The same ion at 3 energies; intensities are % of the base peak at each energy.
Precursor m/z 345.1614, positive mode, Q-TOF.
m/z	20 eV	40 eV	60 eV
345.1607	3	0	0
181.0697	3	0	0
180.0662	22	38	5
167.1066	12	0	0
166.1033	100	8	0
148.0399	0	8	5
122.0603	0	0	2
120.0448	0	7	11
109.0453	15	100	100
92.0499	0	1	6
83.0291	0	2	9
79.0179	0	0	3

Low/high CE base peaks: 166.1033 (C10H13FN+) / 109.0453 (C7H6F+).
ADDUCT	[M+H]+
FORMULA	C19H21FN2O3
SMILES	COC(=O)c1c(C)[nH]c(C(=O)N(Cc2ccccc2F)C2CC2)c1C
